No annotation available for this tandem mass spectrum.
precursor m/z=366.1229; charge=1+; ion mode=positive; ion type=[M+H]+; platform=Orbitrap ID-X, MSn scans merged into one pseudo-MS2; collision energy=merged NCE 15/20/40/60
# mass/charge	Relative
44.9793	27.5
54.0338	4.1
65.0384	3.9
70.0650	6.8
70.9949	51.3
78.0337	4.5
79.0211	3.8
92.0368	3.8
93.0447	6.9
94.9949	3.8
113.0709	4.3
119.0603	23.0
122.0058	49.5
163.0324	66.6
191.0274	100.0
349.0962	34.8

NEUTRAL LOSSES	H3N (ammonia) to 349.0962
FORMULA	C15H19N5O4S
NAME	EiM08-09953
SMILES	Cc1nc(-n2cccc2)sc1C(=O)NC(CCCNC(N)=O)C(=O)O
